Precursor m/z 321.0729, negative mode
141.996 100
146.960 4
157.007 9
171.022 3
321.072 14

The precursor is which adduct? [M-H]-. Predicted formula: C15H18N2O2S2. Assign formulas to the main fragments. 171.022 C6H7N2O2S-; 157.007 C5H5N2O2S-; 141.996 C5H4NO2S-. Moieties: sulfonamide; pyridine; thiophene. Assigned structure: O=S(=O)(NCC1(c2ccsc2)CCCC1)c1cccnc1. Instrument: Orbitrap ID-X. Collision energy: NCE 45%.
